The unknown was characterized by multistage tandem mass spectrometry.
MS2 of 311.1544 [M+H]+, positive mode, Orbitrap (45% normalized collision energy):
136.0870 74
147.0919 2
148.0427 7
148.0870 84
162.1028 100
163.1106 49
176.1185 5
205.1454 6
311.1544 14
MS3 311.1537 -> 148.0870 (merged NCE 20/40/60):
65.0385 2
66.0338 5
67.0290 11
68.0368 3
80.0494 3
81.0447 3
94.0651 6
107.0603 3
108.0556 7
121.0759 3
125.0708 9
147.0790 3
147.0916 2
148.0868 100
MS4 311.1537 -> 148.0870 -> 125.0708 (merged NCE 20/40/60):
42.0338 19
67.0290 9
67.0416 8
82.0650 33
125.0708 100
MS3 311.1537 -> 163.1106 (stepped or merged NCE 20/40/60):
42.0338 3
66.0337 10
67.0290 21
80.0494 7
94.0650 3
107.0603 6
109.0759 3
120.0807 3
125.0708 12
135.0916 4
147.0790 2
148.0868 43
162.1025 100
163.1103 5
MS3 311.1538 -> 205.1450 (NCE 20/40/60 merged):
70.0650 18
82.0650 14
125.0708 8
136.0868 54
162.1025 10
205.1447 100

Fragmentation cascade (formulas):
C14H23N4O2S+ -(C6H13NO2S)-> C8H10N3+
C14H23N4O2S+ -(C5H10NO2S)-> C9H13N3+
C14H23N4O2S+ -(C3H6O2S)-> C11H17N4+
1. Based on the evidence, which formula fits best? C14H22N4O2S
2. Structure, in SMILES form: N1(c2nc(C)cc(C)n2)CC(CN(C)S(=O)(=O)C2CC2)C1
